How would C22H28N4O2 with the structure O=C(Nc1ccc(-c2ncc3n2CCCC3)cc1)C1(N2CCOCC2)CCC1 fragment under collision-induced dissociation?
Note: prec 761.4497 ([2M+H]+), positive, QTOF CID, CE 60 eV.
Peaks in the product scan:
214.135 22
240.114 6
353.199 8
381.230 100
Ion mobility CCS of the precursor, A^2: 284.0
